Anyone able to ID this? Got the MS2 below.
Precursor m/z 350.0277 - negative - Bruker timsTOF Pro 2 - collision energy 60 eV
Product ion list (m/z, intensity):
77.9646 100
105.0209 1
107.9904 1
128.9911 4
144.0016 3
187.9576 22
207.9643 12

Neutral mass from [M-H]-: 350.0277 + 1.0073 = 351.0350 Da.
Of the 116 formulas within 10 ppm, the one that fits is C13H15ClFNO5S (+1.8 ppm, RDBE 6).
How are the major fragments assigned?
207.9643 C6H4ClFNO2S-, loss of C7H10O3
187.9576 C6H3ClNO2S-, loss of C7H11FO3
128.9911 C6H3ClF-, loss of C7H11NO5S
77.9646 NO2S-, loss of C13H14ClFO3
Formula C13H15ClFNO5S - structure O=C(O)C1(CNS(=O)(=O)c2cccc(Cl)c2F)CCOCC1.
